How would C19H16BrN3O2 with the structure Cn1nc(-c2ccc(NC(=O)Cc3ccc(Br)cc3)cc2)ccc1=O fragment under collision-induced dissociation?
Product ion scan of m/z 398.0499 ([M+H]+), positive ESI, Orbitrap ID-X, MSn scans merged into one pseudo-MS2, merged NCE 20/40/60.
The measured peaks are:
Peak m/z | I
65.0385 | 105
66.0337 | 38
67.0415 | 62
84.0442 | 45
89.0384 | 244
90.0463 | 246
92.0493 | 57
107.0602 | 38
119.0602 | 56
143.0602 | 40
145.0758 | 44
147.0551 | 186
159.0790 | 41
161.0708 | 165
168.9647 | 472
174.0788 | 80
201.0896 | 234
202.0974 | 229
203.0814 | 53
398.0496 | 999
